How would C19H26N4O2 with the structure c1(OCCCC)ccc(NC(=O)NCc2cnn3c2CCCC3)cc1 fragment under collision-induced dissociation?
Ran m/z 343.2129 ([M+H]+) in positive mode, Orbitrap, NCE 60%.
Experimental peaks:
81.044 (4)
91.054 (3)
96.080 (5)
107.060 (11)
123.091 (26)
135.091 (100)
178.097 (11)
